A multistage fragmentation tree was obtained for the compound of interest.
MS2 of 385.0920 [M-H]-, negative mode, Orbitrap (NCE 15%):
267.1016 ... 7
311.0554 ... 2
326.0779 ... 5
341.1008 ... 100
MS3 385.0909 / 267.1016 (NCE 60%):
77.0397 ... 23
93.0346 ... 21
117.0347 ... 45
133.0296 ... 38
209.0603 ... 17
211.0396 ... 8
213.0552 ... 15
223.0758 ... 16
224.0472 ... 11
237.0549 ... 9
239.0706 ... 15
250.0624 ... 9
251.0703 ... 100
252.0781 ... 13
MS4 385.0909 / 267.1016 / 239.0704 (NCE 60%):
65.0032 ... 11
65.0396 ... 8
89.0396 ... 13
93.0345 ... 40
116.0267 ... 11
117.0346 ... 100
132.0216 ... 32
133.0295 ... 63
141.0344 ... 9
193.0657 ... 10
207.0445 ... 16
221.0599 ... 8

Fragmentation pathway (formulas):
C20H17O8-, minus C3H2O5 gives C17H15O3-, minus C2H4 gives C15H11O3-
formula	C20H18O8
smiles	COc1c(C2=CC(=O)CC(OC)C(=O)O2)cc(O)c(-c2ccc(O)cc2)c1O
